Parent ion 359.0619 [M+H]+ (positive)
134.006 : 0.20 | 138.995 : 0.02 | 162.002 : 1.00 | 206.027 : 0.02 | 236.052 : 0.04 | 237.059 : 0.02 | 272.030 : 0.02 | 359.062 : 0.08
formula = C18H15ClN2O2S
smiles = c1cc2ncsc2cc1C(=O)N1CCOC(c2ccccc2Cl)C1
instrument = Bruker timsTOF Pro 2
collision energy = 40 eV
ccs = 179.6
